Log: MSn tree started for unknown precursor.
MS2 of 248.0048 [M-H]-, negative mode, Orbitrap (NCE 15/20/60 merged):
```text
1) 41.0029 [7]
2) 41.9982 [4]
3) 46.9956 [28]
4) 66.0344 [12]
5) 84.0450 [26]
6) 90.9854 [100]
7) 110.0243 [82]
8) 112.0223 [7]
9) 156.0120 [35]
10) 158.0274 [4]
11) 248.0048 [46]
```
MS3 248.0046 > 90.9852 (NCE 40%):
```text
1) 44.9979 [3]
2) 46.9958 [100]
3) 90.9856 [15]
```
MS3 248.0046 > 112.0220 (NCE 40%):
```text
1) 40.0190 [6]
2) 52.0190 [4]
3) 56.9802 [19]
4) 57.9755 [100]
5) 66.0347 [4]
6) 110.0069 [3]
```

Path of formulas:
C8H10NO4S2- -(C6H7NO2S)-> C2H3O2S-
C8H10NO4S2- -(C3H4O4S)-> C5H6NS-
FORMULA: C8H11NO4S2
NAME: Erdosteine
SMILES: O=C(O)CSCC(=O)NC1CCSC1=O
